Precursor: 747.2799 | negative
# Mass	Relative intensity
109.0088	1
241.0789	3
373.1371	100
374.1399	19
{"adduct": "[2M-H]-", "neutral_mass": "374.1442", "formula": "C20H20F2N2O3", "fragments": "373.1371 C20H19F2N2O3-", "smiles": "Cc1ccc(CC(=O)N2CCN(C(=O)c3c(F)ccc(O)c3F)CC2)cc1", "instrument": "Bruker timsTOF Pro 2", "collision_energy": "20/40/60 eV combined", "ccs": "255.6"}
